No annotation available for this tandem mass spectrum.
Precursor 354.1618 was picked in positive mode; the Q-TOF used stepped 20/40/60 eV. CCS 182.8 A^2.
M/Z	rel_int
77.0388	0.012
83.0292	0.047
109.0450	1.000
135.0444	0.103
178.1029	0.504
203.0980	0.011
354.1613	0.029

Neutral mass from [M+H]+: 354.1618 - 1.0073 = 353.1545 Da.
formula_candidates=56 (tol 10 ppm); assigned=C20H20FN3O2; error=+1.6 ppm; rdbe=12
My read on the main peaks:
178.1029 C11H13FN+, loss of C9H8N2O2
109.0450 C7H6F+, loss of C13H15N3O2; fluorobenzyl
Fragment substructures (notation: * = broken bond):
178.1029 *CN(Cc1ccccc1F)C1CC1
109.0450 *Cc1ccccc1F
Confirmed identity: N-[(2-fluorophenyl)methyl]-N-{[5-(4-methoxyphenyl)-1,2,4-oxadiazol-3-yl]methyl}cyclopropanamine, C20H20FN3O2, COc1ccc(-c2nc(CN(Cc3ccccc3F)C3CC3)no2)cc1
